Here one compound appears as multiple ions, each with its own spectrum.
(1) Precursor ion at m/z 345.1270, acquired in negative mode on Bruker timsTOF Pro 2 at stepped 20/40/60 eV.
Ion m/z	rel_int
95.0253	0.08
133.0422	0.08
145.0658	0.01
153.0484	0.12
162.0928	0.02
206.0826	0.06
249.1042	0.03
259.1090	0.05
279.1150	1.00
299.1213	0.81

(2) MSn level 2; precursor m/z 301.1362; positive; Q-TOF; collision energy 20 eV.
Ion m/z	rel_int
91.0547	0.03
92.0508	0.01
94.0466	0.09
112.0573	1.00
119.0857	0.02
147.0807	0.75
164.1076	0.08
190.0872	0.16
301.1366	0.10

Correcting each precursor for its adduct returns 300.1288 from 345.1270 as [M+HCOO]-; 300.1289 from 301.1362 as [M+H]+.
Formula: C14H18F2N2O3
Fragments: from the [M+HCOO]- precursor, 299.1213 C14H17F2N2O3-, 279.1150 C14H16FN2O3-, 259.1090 C14H15N2O3-, 153.0484 C4H7F2N2O2-, 133.0422 C4H6FN2O2-
Smiles: O=C(NCC1CCOc2ccccc21)NCC(F)(F)CO
Name: 3-(2,2-difluoro-3-hydroxypropyl)-1-[(3,4-dihydro-2H-1-benzopyran-4-yl)methyl]urea
